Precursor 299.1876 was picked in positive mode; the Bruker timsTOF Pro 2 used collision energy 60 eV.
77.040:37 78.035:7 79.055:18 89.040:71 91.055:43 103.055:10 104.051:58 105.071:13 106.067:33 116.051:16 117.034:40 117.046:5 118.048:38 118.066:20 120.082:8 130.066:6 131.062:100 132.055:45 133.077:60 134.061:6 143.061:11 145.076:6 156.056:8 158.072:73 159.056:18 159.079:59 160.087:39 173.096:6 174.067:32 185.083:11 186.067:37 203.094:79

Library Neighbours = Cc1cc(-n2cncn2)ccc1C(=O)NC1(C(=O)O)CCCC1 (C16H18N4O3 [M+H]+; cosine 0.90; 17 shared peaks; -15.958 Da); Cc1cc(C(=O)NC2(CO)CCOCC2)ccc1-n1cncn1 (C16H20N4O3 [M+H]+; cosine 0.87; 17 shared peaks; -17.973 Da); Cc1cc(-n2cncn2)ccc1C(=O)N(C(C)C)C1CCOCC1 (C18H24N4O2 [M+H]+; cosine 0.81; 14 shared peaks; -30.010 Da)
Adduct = [M+H]+
Formula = C17H22N4O
Fragments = 203.094 C10H11N4O+; 160.087 C9H10N3+; 158.072 C9H8N3+; 117.034 C8H5O+; 104.051 C7H6N+; 91.055 C7H7+; 89.040 C7H5+; 77.040 C6H5+
Diagnostic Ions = 77.040 = phenyl
Smiles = C1(NC(=O)c2ccc(-n3cncn3)cc2C)CCCC1(C)C
Name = N-(2,2-dimethylcyclopentyl)-2-methyl-4-(1H-1,2,4-triazol-1-yl)benzamide
